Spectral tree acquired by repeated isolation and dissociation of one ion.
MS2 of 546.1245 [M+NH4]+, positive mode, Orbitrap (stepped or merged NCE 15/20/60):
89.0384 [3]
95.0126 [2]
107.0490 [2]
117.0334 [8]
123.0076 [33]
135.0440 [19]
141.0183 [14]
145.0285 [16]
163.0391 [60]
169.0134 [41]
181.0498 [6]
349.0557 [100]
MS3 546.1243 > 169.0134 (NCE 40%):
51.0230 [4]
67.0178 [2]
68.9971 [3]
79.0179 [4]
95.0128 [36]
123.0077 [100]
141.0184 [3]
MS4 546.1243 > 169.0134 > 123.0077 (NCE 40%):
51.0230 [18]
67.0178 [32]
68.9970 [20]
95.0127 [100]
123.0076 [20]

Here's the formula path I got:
C25H24NO13+ -(C18H19NO8)-> C7H5O5+ -(CH2O2)-> C6H3O3+
So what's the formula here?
C25H20O13
What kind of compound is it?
Carboxylic acids and derivatives / Tetracarboxylic acids and derivatives
Which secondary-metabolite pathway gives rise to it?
Shikimates and Phenylpropanoids; Phenylpropanoids (C6-C3)
SMILES:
O=C(C=Cc1ccc(O)c(O)c1)OC1C=C(C(=O)O)OC(C(=O)O)C1OC(=O)C=Cc1ccc(O)c(O)c1
Name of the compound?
(2S,3R,4R)-3,4-bis[[(E)-3-(3,4-dihydroxyphenyl)prop-2-enoyl]oxy]-3,4-dihydro-2H-pyran-2,6-dicarboxylic acid
